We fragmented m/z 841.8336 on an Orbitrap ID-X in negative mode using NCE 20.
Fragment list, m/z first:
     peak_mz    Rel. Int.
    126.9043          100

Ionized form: [M+Cl]-
Determine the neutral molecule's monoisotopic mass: 806.8647
Elemental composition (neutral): C18H24I3N3O9
Composition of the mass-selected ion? C18H24ClI3N3O9-
Chemical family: Benzenoids > Benzene and substituted derivatives > Benzoic acids and derivatives
Which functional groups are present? amide; alcohol; benzene ring
Which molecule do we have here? ioversol
Identify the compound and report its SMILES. O=C(NCC(O)CO)c1c(I)c(C(=O)NCC(O)CO)c(I)c(N(CCO)C(=O)CO)c1I
